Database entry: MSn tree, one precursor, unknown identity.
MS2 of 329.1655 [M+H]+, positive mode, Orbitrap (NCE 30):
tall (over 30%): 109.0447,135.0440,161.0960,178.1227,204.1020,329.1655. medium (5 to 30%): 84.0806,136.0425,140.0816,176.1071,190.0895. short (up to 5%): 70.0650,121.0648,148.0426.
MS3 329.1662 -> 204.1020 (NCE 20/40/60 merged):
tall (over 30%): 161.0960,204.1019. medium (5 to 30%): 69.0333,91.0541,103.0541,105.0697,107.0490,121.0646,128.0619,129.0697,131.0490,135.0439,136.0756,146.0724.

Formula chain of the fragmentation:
C19H22FN2O2+ -(C7H8FN)-> C12H14NO2+
1. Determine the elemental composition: C19H21FN2O2
2. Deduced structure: COc1ccc(C2CCN(C(=O)NCc3ccc(F)cc3)C2)cc1
